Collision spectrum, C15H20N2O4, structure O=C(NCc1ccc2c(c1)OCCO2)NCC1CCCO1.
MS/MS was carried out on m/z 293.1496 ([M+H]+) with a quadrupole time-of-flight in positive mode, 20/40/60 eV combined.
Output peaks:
- high [30-100%]: 85.0650 102.0917 149.0600
- mid [5-30%]: 67.0546 77.0389 84.0812 105.0337 121.0654 123.0442 293.1503
- low [0-5%]: 91.0547 93.0702 103.0542 131.0489
CCS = 167.6
